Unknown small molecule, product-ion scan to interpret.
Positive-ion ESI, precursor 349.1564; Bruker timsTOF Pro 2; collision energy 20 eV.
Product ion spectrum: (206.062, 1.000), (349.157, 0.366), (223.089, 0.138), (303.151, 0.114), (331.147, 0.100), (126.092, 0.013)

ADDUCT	[M+H]+
NEUTRAL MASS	348.1485
PRECURSOR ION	C18H22FN2O4+
FRAGMENTS	331.147 C18H20FN2O3+, 303.151 C17H20FN2O2+, 223.089 C11H12FN2O2+, 206.062 C11H9FNO2+
NEUTRAL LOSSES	H2O (water) to 331.147; CH2O2 (formic acid (or H2O + CO)) to 303.151
FORMULA	C18H21FN2O4
RDBE	9
GROUPS	carboxylic acid, amide, lactam, benzene ring, aryl fluoride
SMILES	C1CCC(=O)N1c1ccc(F)c(C(=O)NC2CCC(C(=O)O)CC2)c1
